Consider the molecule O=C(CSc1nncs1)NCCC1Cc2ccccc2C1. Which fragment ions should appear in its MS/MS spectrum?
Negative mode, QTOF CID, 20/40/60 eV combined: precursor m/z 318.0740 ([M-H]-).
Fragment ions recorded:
major (>30%): m/z 318.0748 116.9589 244.0913
moderate (5-30%): m/z 84.9858 130.9737 244.0993 185.1060
minor (<5%): m/z 103.9632
Collision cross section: 176.4
